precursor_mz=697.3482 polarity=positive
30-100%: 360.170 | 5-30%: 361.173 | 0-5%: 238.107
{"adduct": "[2M+Na]+", "formula": "C20H23N3O2", "rdbe": "11", "instrument": "Bruker timsTOF Pro 2", "collision_energy": "60 eV", "ccs": "249.2"}
